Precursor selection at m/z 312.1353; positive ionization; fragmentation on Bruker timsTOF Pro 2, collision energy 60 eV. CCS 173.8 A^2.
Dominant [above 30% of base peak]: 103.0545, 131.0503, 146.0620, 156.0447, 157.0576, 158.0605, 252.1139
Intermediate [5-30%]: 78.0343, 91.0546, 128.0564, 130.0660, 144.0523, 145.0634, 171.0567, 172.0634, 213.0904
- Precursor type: [M+H]+
- What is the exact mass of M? 311.1270
- Precursor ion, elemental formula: C17H18N3O3+
- Major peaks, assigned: 252.1139 C15H14N3O+, 131.0503 C9H7O+, 103.0545 C8H7+, 91.0546 C7H7+
- Fragment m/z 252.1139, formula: C15H14N3O+
- From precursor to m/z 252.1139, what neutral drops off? C2H4O2
- Neutral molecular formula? C17H17N3O3
- How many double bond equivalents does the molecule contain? 11
- Substructures: ester; methoxy; benzene ring; furan
- Annotated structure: COC(=O)C1CCn2c(nnc2-c2oc3ccccc3c2C)C1
